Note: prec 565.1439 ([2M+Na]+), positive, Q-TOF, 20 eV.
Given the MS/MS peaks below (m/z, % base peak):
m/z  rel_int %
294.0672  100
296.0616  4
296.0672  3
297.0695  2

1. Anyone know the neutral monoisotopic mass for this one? 271.0779
2. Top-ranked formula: C14H13N3OS
